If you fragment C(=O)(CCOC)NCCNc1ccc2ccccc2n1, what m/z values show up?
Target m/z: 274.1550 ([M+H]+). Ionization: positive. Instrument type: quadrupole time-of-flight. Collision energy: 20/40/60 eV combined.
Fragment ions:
Peak m/z	274.1559	256.1453	242.1297	224.1191	171.0924	145.0768	130.0868	128.0500	98.0602
abundance	100.0	29.0	8.9	68.5	55.6	46.7	34.6	54.5	66.9
label	C15H20N3O2+	C15H18N3O+	C14H16N3O+	C14H14N3+	C11H11N2+	C9H9N2+	C6H12NO2+	C9H6N+	C5H8NO+
CCS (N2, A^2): 163.7
